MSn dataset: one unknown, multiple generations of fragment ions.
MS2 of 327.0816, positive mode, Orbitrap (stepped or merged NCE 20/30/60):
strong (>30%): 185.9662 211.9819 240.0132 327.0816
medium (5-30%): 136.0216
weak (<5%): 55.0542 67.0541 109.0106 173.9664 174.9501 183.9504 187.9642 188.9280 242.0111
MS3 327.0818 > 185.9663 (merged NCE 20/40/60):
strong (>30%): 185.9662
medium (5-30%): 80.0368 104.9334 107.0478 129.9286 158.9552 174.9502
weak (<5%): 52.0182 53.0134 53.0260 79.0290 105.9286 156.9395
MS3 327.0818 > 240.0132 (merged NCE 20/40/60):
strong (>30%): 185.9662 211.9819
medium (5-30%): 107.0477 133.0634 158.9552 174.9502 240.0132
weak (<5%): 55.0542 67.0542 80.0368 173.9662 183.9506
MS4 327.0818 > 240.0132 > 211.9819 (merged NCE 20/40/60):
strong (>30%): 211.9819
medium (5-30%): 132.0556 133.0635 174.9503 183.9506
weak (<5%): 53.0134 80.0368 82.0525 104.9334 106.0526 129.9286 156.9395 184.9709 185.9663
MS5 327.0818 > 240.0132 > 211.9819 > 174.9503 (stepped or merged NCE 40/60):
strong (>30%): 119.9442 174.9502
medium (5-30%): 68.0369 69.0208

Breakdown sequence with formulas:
C13H20BrN4O+ -(C8H15NO)-> C5H5BrN3+
C13H20BrN4O+ -(C4H9NO)-> C9H11BrN3+ -(C2H4)-> C7H7BrN3+
What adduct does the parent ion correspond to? [M+H]+
State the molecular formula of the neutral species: C13H19BrN4O
SMILES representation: OC1CCN(C2CCN(c3ncc(Br)cn3)CC2)C1
Compound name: 1-[1-(5-Bromopyrimidin-2-yl)piperidin-4-yl]pyrrolidin-3-ol
